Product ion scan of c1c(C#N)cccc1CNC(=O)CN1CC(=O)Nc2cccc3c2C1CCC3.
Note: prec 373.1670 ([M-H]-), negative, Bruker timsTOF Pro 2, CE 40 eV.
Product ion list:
102.035; 0.04 C7H4N- | 110.012; 0.05 C4H2N2O2- | 111.020; 1.00 C4H3N2O2- | 130.065; 0.02 C9H8N- | 184.077; 0.13 C12H10NO- | 188.082; 0.04 C10H10N3O- | 197.108; 0.02 C13H13N2- | 198.067; 0.03 C11H8N3O- | 226.063; 0.81 C12H8N3O2-
